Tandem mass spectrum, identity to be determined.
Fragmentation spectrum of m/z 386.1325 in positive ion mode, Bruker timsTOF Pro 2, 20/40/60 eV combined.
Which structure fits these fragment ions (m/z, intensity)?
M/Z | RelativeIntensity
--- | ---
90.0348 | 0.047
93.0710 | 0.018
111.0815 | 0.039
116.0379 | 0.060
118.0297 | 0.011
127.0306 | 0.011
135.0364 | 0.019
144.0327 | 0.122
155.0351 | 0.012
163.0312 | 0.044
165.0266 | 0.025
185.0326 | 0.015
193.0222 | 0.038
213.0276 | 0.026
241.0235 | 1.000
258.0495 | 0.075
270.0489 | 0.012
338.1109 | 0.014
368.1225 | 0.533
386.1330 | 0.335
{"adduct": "[M+H]+", "formula": "C17H18F3N3O4", "smiles": "O=C(NCC1(CO)CCOCC1)c1cccc(-c2noc(C(F)(F)F)n2)c1"}
